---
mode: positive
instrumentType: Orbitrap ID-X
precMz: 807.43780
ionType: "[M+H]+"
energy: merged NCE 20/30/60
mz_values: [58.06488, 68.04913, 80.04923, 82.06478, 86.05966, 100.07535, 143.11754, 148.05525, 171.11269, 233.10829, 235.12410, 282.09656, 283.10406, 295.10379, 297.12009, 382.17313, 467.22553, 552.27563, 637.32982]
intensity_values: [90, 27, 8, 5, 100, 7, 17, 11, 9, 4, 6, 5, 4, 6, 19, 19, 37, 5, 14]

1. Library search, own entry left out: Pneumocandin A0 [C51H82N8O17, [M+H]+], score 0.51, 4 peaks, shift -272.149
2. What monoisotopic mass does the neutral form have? 806.4291
3. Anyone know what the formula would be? C42H56F2N8O6
4. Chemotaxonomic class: Amino acids, peptides, and analogues
5. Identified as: Birinapant
6. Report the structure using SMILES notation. CCC(NC(=O)C(C)NC)C(=O)N1CC(O)CC1Cc1c(-c2[nH]c3cc(F)ccc3c2CC2CC(O)CN2C(=O)C(CC)NC(=O)C(C)NC)[nH]c2cc(F)ccc12
